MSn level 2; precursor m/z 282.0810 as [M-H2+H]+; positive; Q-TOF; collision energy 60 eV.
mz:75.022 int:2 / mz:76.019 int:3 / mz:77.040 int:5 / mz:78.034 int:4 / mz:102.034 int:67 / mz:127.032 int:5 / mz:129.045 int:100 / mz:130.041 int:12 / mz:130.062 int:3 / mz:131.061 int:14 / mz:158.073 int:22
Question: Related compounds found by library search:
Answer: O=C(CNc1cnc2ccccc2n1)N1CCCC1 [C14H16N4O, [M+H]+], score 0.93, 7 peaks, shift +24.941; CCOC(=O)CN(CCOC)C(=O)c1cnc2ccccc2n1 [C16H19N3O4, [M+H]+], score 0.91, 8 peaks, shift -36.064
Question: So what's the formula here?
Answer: C14H13N5S
Question: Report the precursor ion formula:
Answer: C14H12N5S+
Question: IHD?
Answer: 11
Question: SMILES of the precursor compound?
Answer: C1Cc2nc(N)sc2CN1c1cnc2ccccc2n1
Question: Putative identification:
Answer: 5-(quinoxalin-2-yl)-4H,5H,6H,7H-[1,3]thiazolo[5,4-c]pyridin-2-amine
